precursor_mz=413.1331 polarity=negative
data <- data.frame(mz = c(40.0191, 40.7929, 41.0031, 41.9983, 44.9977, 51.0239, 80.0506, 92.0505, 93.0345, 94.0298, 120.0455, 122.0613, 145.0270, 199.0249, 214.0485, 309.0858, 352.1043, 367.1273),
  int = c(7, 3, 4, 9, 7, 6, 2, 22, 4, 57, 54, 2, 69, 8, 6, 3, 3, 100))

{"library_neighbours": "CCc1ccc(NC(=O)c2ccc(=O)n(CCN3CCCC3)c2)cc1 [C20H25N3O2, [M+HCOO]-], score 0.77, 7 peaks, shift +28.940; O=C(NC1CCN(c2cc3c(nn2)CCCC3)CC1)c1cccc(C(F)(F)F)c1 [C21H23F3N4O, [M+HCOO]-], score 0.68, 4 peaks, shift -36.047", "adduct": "[M+HCOO]-", "neutral_mass": "368.1348", "formula": "C18H19F3N2O3", "precursor_ion": "C19H20F3N2O5-", "fragments": "367.1273 C18H18F3N2O3-, 145.0270 C7H4F3-, 120.0455 C7H6NO-, 94.0298 C5H4NO-, 92.0505 C6H6N-", "rdbe": "9", "smiles": "FC(F)(F)c1cccc(C(C)NC(=O)c2ccc(=O)n(CCOC)c2)c1", "instrument": "Orbitrap ID-X, MSn scans merged into one pseudo-MS2", "collision_energy": "NCE 15/20/40/60 merged"}
